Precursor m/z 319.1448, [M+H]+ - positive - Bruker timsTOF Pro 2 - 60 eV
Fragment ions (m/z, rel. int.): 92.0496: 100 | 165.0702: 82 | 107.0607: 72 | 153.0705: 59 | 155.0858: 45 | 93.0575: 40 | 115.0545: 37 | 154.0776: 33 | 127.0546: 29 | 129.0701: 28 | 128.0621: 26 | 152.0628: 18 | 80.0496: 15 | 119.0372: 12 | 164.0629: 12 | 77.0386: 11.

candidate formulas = C20H18N2O2 (+2.2 ppm), C10H25ClFN4O2P (-3.9 ppm), C17H22ClF3 (+4.1 ppm), C11H25Cl2FN4O (-4.5 ppm), C15H18F4N2O (+6.3 ppm); 45 CHNOPSFCl formulas within 10 ppm
formula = C20H18N2O2
diagnostic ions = 77.0386 = phenyl
smiles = C(=O)(COc1ccccc1-c1ccccc1)NCc1ccccn1
name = 2-{[1,1'-biphenyl]-2-yloxy}-N-[(pyridin-2-yl)methyl]acetamide
